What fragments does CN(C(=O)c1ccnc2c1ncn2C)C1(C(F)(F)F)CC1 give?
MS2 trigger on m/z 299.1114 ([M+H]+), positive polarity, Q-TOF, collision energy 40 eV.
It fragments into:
  132.057 100
  160.052 51 (C8H6N3O+)
  150.067 8
  105.046 3
  91.029 3
  178.062 3
CCS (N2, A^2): 160.0
